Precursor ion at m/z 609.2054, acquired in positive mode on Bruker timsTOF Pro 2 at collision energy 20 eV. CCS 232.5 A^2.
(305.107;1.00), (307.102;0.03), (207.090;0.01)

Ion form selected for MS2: [2M+H]+. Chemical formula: C14H16N4O2S. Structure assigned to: 1-(5-methylthiophene-2-carbonyl)-4-(1H-pyrazole-3-carbonyl)piperazine. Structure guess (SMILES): Cc1ccc(C(=O)N2CCN(C(=O)c3cc[nH]n3)CC2)s1.
